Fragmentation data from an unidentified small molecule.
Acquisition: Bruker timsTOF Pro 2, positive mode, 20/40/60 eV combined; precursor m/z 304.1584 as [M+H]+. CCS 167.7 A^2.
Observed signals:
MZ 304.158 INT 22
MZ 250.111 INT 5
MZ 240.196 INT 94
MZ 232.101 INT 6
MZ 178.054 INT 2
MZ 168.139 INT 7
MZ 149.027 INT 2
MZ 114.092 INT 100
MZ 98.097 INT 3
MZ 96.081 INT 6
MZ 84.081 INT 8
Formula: C14H25NO4S
Smiles: O=S(=O)(CC1CCOC1)N1CCCC(OCC2CC2)C1
